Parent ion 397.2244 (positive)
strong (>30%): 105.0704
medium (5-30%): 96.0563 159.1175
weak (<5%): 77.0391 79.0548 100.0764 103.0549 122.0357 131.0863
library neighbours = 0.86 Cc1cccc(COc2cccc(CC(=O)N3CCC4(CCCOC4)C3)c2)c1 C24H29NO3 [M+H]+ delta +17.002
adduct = [M+H]+
formula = C22H28N4O3
diagnostic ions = 100.0764 = methylene-morpholinium; 77.0391 = phenyl
smiles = Cc1cccc(C2(C(=O)Nc3ccn(CC(=O)N4CCOCC4)n3)CCCC2)c1
name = 1-(3-methylphenyl)-N-{1-[2-(morpholin-4-yl)-2-oxoethyl]-1H-pyrazol-3-yl}cyclopentane-1-carboxamide
instrument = Bruker timsTOF Pro 2
collision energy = 60 eV
ccs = 207.5
